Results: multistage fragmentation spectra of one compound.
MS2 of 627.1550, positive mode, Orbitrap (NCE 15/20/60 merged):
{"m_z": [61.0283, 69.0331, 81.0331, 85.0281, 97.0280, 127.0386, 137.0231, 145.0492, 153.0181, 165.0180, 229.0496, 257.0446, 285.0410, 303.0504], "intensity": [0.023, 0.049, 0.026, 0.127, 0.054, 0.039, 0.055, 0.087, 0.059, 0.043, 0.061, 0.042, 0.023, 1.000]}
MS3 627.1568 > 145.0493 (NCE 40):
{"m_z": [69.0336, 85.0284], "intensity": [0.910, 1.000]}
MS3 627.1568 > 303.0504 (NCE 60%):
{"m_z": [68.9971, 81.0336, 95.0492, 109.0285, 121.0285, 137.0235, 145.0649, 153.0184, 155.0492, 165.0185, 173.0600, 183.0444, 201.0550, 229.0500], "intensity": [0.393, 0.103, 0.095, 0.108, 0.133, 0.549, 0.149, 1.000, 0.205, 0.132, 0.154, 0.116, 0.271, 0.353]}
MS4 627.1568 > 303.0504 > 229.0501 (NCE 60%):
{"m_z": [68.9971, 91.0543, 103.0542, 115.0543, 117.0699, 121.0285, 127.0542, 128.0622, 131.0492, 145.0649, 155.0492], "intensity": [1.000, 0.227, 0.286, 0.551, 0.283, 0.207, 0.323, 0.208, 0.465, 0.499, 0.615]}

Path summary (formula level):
C27H31O17+ -(C21H22O13)-> C6H9O4+
C27H31O17+ -(C12H20O10)-> C15H11O7+
1. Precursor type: [M+H]+
2. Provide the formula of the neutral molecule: C27H30O17
3. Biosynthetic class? Shikimates and Phenylpropanoids / Flavonoids / Flavonols
4. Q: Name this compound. Baimaside
5. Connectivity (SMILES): O=c1c(OC2OC(CO)C(O)C(O)C2OC2OC(CO)C(O)C(O)C2O)c(-c2ccc(O)c(O)c2)oc2cc(O)cc(O)c12
6. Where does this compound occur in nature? Equisetum arvense, Warburgia stuhlmannii, Thevetia peruviana, Ranunculus peltatus and 12 more
